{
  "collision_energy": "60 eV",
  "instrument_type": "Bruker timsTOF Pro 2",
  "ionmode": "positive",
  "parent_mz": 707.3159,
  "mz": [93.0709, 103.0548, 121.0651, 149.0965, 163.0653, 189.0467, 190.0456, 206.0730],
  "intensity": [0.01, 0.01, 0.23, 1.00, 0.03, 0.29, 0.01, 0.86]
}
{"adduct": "[2M+H]+", "formula": "C20H20FN3O2", "fragments": "163.0653 C9H8FN2+; 149.0965 C10H13O+; 121.0651 C8H9O+", "smiles": "C(C)(NC(=O)c1c[nH]nc1-c1ccccc1F)c1cccc(OCC)c1"}
